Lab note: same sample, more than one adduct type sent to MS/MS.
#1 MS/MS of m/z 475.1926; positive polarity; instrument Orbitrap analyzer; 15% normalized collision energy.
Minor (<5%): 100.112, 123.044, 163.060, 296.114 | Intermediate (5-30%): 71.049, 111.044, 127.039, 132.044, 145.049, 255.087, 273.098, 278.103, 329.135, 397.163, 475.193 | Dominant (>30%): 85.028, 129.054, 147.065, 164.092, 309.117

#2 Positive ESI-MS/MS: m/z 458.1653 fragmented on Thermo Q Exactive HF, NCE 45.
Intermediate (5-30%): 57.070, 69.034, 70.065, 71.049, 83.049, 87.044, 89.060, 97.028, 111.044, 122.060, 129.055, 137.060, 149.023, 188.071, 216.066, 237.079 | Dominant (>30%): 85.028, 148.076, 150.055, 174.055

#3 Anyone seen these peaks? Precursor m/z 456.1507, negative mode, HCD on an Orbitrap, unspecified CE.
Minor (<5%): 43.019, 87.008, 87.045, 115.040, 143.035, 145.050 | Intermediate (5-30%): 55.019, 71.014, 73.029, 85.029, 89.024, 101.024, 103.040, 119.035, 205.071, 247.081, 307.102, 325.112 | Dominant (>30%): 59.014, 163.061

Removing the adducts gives 457.1588 from 475.1926 as [M+NH4]+; 457.1580 from 458.1653 as [M+H]+; 457.1580 from 456.1507 as [M-H]-.
{"formula": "C20H27NO11", "fragments": "from the [M+NH4]+ precursor, 309.117 C12H21O9+; 273.098 C12H17O7+; 147.065 C6H11O4+; 129.054 C6H9O3+; 85.028 C4H5O2+", "class": "Organooxygen compounds / Carbohydrates and carbohydrate conjugates", "smiles": "OCC1OC(OC(C#N)c2ccc(O)cc2)C(OC2OC(C)C(O)C(O)C2O)C(O)C1O"}
